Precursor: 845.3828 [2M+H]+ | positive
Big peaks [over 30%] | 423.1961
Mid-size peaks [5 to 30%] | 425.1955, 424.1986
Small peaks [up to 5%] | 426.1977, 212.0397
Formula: C21H30N2O5S
Instrument: Bruker timsTOF Pro 2
Collision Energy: 40 eV
Ccs: 288.5
